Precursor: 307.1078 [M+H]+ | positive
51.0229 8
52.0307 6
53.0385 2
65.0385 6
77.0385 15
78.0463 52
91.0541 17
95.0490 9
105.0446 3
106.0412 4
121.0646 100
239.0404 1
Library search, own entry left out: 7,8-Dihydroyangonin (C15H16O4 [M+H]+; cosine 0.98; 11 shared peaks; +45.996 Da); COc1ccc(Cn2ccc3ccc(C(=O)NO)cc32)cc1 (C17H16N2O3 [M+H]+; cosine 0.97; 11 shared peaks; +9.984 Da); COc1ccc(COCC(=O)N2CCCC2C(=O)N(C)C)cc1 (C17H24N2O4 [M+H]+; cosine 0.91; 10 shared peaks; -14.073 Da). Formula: C18H14N2O3. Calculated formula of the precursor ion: C18H15N2O3+. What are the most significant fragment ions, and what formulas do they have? 121.0646 C8H9O+, 95.0490 C6H7O+, 91.0541 C7H7+, 78.0463 C6H6+, 77.0385 C6H5+. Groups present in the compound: methoxy; benzene ring; imidazole. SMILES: COc1ccc(Cn2cnc3c(=O)oc4ccccc4c32)cc1. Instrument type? Orbitrap ID-X, MSn scans merged into one pseudo-MS2. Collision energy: merged NCE 15/20/40/60.
